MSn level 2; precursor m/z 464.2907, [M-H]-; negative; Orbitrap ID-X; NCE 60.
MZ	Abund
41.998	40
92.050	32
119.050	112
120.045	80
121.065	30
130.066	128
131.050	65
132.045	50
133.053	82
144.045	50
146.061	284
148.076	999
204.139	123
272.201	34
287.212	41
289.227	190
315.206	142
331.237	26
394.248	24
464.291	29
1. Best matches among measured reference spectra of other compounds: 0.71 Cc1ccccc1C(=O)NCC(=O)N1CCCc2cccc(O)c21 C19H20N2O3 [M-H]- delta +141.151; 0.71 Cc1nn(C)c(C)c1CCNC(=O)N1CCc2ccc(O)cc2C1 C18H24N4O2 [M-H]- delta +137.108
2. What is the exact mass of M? 465.2991
3. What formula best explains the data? C28H39N3O3
4. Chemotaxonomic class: Phenylpiperidines
5. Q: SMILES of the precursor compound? CC(C)C(CN1CCC(C)(c2cccc(O)c2)C(C)C1)NC(=O)C1Cc2ccc(O)cc2CN1
6. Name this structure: JDTic
